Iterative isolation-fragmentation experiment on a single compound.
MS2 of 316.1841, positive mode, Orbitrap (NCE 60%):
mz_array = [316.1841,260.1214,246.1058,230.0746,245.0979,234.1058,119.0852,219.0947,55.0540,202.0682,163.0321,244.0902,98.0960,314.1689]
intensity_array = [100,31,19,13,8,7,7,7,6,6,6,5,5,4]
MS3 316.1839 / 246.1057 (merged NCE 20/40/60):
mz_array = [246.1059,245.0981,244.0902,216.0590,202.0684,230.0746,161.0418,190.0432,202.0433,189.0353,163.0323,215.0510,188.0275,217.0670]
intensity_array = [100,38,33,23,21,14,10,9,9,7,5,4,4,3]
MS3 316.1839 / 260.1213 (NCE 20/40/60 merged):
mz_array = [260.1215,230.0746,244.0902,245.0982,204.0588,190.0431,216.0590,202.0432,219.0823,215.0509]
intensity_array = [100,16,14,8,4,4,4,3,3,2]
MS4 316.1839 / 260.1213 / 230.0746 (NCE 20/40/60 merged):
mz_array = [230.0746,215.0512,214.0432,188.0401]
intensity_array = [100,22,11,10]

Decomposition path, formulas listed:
C18H26N3S+, minus C5H10 gives C13H16N3S+
C18H26N3S+, minus C4H8 gives C14H18N3S+, minus C2H6 gives C12H12N3S+
The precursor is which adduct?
[M+H]+
Elemental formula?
C18H25N3S
Structure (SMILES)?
CCC1CCc2c(sc3ncnc(N4CCC(C)CC4)c23)C1
Compound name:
7-ethyl-4-(4-methylpiperidin-1-yl)-5,6,7,8-tetrahydro[1]benzothieno[2,3-d]pyrimidine
